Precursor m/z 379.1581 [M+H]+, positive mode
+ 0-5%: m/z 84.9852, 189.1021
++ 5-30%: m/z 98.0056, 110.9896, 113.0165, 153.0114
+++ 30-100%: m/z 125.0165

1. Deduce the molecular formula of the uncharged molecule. C21H22N4OS
2. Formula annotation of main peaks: 153.0114 C6H5N2OS+, 125.0165 C5H5N2S+, 113.0165 C4H5N2S+
3. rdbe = 13
4. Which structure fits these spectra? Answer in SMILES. N#Cc1c2c(c3c(c1NC(=O)CSc1ncccn1)CCCC3)CCCC2
5. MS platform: Orbitrap ID-X
6. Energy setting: NCE 60
